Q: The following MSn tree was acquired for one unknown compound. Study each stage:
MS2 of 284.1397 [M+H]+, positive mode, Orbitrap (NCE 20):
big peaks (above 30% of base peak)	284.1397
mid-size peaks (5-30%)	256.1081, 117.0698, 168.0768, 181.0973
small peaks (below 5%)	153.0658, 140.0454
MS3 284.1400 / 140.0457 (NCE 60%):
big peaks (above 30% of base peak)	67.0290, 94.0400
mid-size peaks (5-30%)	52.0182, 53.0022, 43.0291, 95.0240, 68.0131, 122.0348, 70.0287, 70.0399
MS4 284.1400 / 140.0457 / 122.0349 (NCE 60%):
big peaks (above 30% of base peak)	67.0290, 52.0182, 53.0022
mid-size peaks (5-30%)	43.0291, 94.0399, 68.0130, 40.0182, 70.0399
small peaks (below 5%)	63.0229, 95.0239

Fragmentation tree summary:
C16H18N3O2+, minus C11H12 gives C5H6N3O2+, minus H2O gives C5H4N3O+
Which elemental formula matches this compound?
C16H17N3O2
Structure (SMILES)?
CCOC(=O)c1cnc(NC2(c3ccccc3)CC2)nc1
